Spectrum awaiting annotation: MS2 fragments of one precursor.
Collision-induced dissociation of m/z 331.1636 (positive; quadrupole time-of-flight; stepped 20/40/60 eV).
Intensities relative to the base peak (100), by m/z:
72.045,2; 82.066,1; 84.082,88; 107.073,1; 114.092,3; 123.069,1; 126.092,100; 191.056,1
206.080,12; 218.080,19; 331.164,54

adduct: [M+H]+
formula: C16H21F3N2O2
smiles: CC(=O)N1CCC(Nc2cccc(OCC(F)(F)F)c2C)CC1
